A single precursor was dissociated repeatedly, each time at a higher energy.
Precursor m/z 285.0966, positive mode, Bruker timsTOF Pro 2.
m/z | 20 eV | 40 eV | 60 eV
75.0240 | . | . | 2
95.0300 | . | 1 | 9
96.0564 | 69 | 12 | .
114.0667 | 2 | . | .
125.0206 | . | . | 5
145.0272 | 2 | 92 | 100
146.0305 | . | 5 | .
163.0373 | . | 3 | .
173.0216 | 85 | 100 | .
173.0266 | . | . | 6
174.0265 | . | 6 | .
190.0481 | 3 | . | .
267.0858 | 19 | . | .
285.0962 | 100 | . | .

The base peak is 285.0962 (C12H12F3N4O+) when the collision energy is low and 145.0272 (C7H4F3+) when it is high.
Ion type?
[M+H]+
Propose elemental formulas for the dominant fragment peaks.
267.0858 C12H10F3N4+; 173.0216 C8H4F3O+; 145.0272 C7H4F3+
Which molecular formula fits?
C12H11F3N4O
Annotated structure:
c1(C)nc(CNC(=O)c2ccc(C(F)(F)F)cc2)n[nH]1
